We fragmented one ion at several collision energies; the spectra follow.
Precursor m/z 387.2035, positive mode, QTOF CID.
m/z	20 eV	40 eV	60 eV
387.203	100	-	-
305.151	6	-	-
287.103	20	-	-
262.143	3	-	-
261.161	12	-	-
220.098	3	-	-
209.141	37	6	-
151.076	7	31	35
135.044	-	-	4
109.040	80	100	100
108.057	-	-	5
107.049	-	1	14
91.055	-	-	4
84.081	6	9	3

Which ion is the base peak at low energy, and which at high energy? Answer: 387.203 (C20H27N4O4+) and 109.040 (C5H5N2O+), respectively.
Precursor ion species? [M+H]+. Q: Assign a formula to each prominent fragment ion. 287.103 C15H15N2O4+; 261.161 C15H21N2O2+; 209.141 C10H17N4O+; 151.076 C9H11O2+; 109.040 C5H5N2O+; 107.049 C7H7O+. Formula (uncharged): C20H26N4O4. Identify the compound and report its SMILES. COc1ccc(CC(=O)N2CCC(NC(=O)c3cnn(C)c3)CC2)cc1OC.
